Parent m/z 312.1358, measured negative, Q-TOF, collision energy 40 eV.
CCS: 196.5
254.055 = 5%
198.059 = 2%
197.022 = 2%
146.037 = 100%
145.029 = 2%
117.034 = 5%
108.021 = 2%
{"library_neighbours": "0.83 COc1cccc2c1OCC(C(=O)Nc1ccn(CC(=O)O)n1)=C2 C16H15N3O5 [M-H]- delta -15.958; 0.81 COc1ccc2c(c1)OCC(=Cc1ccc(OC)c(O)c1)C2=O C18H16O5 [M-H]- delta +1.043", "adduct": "[M-H]-", "candidate_formulas": "C17H19N3O3 (+1.4 ppm), C12H22F3N3OS (-1.6 ppm), C10H16FN9O2 (+6.3 ppm); 35 CHNOPSFCl formulas within 10 ppm", "formula": "C17H19N3O3", "precursor_ion": "C17H18N3O3-", "fragments": "254.055 C13H8N3O3-, 146.037 C7H4N3O-, 117.034 C8H5O-", "smiles": "CCCOc1ccc2c(c1)OCC(C(=O)Nc1cnn(C)c1)=C2"}
